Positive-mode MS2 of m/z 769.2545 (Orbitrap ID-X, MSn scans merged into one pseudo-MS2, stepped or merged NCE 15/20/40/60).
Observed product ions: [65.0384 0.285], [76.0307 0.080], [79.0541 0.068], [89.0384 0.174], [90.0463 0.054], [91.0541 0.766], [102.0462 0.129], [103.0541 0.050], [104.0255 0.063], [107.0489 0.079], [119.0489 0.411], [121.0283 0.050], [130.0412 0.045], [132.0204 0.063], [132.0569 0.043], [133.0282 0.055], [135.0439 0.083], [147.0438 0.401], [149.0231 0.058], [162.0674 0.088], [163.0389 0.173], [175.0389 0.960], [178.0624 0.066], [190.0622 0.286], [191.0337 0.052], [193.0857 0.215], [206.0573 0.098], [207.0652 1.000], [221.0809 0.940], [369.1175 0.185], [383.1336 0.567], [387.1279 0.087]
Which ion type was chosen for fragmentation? [M+H]+. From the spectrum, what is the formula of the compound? C35H44O19. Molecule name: Tenuifoliside C. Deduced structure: COc1cc(C=CC(=O)OCC2OC(OC3(CO)OC(CO)C(O)C3OC(=O)C=Cc3cc(OC)c(OC)c(OC)c3)C(O)C(O)C2O)cc(OC)c1O.
